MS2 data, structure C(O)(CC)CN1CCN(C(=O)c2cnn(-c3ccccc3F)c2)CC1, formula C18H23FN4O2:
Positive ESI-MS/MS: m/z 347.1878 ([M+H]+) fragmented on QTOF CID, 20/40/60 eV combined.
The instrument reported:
below 5%: 304.146 [C16H19FN3O2+] 258.105 [C14H13FN3O+] 232.089 [C12H11FN3O+] 162.035 161.051 [C9H6FN2+] 147.036 141.045 [C9H5N2+] 133.045 114.034 107.029 95.029 [C6H4F+]. 5-30%: 141.139 [C8H17N2+] 134.040 122.040. above 30% of base peak: 347.188 [C18H24FN4O2+] 189.047 [C10H6FN2O+].
Ion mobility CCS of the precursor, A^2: 191.5
